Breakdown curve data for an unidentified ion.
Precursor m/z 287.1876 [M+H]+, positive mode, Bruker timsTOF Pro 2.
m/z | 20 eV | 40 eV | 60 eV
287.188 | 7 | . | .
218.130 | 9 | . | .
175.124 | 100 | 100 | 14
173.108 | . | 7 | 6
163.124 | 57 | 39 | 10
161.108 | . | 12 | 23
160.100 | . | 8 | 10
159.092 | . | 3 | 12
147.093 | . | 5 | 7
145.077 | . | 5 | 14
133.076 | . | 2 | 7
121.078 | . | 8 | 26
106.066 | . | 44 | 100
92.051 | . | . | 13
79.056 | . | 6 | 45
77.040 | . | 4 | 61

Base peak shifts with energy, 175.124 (C11H15N2+) first, then 106.066 (C7H8N+) at the top of the ramp.
Formula: C16H22N4O
Smiles: CC#CCNC(=O)NCc1ccc(C)nc1N1CCCC1
